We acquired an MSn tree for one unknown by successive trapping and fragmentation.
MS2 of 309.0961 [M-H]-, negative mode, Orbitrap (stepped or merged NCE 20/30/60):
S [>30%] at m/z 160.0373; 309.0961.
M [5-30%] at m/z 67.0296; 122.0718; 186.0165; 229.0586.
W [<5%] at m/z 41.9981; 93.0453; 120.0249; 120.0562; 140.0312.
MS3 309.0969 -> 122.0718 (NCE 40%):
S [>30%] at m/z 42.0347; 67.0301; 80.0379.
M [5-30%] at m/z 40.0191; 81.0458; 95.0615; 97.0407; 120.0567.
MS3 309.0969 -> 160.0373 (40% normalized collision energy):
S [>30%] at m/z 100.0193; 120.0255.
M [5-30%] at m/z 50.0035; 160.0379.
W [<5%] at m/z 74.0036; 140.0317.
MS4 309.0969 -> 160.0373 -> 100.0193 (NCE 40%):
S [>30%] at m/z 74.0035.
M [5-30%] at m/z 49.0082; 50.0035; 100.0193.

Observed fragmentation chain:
C14H12F3N4O- -(C8H4F3NO)-> C6H8N3-
C14H12F3N4O- -(C7H7N3O)-> C7H5F3N- -(F3H3)-> C7H2N-
Formula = C14H13F3N4O
Smiles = O=C(Nc1ccccc1C(F)(F)F)N1CCn2cncc2C1
